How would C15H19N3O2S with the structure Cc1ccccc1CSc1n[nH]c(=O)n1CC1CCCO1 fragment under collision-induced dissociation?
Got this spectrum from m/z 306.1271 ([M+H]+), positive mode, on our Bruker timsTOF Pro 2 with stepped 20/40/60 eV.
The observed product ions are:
[77.039, 7%] = C6H5+
[79.055, 6%] = C6H7+
[103.055, 6%] = C8H7+
[105.071, 100%] = C8H9+
[306.128, 16%] = C15H20N3O2S+
